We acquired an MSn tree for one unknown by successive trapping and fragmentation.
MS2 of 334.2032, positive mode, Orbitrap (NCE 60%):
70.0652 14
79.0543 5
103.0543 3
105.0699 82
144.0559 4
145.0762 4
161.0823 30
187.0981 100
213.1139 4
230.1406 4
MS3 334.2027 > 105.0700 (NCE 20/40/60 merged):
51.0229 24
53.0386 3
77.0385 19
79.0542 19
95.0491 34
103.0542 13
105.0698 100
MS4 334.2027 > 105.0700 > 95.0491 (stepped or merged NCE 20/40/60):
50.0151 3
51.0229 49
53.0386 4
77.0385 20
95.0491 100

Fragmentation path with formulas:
C20H24N5+ -(C12H15N5)-> C8H9+
{"adduct": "[M+H]+", "formula": "C20H23N5", "smiles": "CC(Nc1nc(N2CCNCC2)nc2ccccc12)c1ccccc1"}
